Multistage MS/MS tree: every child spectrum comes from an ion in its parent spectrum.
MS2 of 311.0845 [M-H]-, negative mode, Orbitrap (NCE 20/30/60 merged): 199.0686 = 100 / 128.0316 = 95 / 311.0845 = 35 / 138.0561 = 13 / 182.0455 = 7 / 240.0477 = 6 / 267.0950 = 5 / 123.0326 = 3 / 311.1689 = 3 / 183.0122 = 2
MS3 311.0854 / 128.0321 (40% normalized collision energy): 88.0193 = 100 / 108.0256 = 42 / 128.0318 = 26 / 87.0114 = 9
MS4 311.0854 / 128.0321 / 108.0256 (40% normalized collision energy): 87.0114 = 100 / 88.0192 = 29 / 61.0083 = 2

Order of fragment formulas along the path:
C14H13F2N2O4-, minus C8H9NO4 gives C6H4F2N-, minus FH gives C6H3FN-
formula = C14H14F2N2O4
smiles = Fc1cc(F)cc(NC(=O)CN(C)C(=O)C2CC2C(=O)O)c1
